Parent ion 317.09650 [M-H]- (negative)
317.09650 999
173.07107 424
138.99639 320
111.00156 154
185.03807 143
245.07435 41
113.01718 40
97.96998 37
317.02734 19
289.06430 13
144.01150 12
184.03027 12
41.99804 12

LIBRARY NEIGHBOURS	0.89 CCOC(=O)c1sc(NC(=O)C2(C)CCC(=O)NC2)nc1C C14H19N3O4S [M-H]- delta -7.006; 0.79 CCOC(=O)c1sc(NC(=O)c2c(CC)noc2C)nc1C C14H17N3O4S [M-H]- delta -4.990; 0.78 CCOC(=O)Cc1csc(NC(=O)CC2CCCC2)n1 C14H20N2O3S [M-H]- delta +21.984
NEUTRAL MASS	318.1038
FORMULA	C16H18N2O3S
FRAGMENTS	245.07435 C13H13N2OS-, 185.03807 C7H9N2O2S-, 138.99639 C5H3N2OS-, 113.01718 C4H5N2S-, 111.00156 C4H3N2S-
RDBE	9
SMILES	CCOC(=O)c1sc(NC(=O)CCc2ccccc2)nc1C
INSTRUMENT	Orbitrap ID-X
COLLISION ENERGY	stepped or merged NCE 20/45/60
